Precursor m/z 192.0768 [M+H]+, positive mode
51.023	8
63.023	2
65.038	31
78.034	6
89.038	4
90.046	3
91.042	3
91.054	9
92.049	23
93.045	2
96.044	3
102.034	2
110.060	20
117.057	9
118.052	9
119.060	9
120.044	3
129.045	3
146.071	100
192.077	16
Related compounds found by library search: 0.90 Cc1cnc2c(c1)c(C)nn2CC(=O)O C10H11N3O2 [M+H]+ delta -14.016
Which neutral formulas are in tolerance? C9H9N3O2 (+0.2 ppm)
What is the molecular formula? C9H9N3O2
Major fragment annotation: 146.071 C8H8N3+, 129.045 C8H5N2+
How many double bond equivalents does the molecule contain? 7
What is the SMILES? Cc1nn(CC(=O)O)c2ncccc12
Instrument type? Orbitrap ID-X, MSn scans merged into one pseudo-MS2
CE: stepped or merged NCE 20/30/40/60
